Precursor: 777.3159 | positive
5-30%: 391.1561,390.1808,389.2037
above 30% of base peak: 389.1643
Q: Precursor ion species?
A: [2M+H]+
Q: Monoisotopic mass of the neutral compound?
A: 388.1554
Q: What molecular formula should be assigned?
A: C21H25ClN2O3
Q: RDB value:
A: 10
Q: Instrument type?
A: Bruker timsTOF Pro 2
Q: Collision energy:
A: 20 eV
Q: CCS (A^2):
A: 276.5
